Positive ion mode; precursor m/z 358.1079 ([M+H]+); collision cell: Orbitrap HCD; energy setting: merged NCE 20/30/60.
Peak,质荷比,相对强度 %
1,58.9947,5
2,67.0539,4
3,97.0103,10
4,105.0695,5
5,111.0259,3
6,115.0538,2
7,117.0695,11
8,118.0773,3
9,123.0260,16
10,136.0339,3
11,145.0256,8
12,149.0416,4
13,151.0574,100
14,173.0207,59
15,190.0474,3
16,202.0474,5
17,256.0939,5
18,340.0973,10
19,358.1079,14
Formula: C17H18F3NO2S
Key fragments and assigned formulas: 340.0973 C17H17F3NOS+; 256.0939 C13H13F3NO+; 202.0474 C9H7F3NO+; 173.0207 C8H4F3O+; 151.0574 C9H11S+; 145.0256 C7H4F3+; 123.0260 C7H7S+; 97.0103 C5H5S+
What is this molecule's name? N-[5-hydroxy-3-(thiophen-3-yl)pentyl]-3-(trifluoromethyl)benzamide
Identify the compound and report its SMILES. O=C(NCCC(CCO)c1ccsc1)c1cccc(C(F)(F)F)c1
